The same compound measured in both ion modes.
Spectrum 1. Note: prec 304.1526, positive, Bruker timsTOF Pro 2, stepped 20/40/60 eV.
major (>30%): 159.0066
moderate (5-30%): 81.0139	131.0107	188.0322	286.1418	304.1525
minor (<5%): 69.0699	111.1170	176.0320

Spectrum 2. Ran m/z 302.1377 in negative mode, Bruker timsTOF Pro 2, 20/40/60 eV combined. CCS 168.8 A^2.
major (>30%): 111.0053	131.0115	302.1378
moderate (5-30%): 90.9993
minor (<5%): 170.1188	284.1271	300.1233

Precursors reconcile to 303.1453 from 304.1526 as [M+H]+, 303.1450 from 302.1377 as [M-H]-.
1. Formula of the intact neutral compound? C15H20F3NO2
2. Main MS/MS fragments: from the [M+H]+ precursor, 286.1418 C15H19F3NO+, 188.0322 C8H5F3NO+, 159.0066 C7H2F3O+, 131.0107 C6H2F3+, 69.0699 C5H9+
3. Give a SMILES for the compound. C(CCO)(CNC(=O)c1cc(F)c(F)c(F)c1)CC(C)C
4. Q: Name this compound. 3,4,5-trifluoro-N-[4-hydroxy-2-(2-methylpropyl)butyl]benzamide
